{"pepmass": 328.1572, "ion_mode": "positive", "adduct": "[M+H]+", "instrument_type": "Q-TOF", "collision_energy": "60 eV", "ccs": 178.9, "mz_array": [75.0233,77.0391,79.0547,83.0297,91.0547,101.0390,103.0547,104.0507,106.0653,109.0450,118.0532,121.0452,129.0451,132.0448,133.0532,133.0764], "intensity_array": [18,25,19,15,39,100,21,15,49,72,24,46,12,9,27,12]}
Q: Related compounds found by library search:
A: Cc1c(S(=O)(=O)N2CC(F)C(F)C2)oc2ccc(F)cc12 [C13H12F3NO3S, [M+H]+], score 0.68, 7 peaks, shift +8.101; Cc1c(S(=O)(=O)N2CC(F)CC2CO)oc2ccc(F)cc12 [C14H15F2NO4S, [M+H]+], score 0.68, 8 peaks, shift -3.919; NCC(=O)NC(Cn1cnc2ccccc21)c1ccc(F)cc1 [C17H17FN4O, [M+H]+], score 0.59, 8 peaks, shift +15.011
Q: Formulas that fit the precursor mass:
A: C17H18FN5O (+1.2 ppm), C10H26N5O3PS (+1.6 ppm), C16H22FNO5 (+5.3 ppm), C11H23ClFN5O3 (+7.9 ppm); 36 CHNOPSFCl formulas within 10 ppm
Q: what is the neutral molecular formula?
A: C17H18FN5O
Q: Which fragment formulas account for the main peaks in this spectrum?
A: 121.0452 C8H6F+, 109.0450 C7H6F+, 103.0547 C8H7+, 101.0390 C8H5+, 91.0547 C7H7+, 79.0547 C6H7+, 77.0391 C6H5+, 75.0233 C6H3+
Q: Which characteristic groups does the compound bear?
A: methoxy, benzene ring, aryl fluoride
Q: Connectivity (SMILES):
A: COC(CNc1nnnn1-c1ccc(C)cc1)c1ccc(F)cc1
